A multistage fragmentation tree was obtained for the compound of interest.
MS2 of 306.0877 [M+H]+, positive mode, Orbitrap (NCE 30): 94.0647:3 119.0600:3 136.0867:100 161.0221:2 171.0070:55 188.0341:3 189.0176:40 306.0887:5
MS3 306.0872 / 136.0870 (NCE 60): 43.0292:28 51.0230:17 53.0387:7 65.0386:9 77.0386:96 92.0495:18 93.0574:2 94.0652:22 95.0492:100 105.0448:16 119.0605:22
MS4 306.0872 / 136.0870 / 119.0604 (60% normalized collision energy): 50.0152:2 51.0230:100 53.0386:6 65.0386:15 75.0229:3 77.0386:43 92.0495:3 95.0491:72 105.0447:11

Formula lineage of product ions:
C12H13ClN7O+, minus C5H3ClN4O gives C7H10N3+, minus H3N gives C7H7N2+
{"formula": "C12H12ClN7O", "smiles": "NC(=NC(=O)c1nc(Cl)c(N)nc1N)Nc1ccccc1", "name": "3,5-diamino-6-chloro-N-(N-phenylcarbamimidoyl)pyrazine-2-carboxamide"}
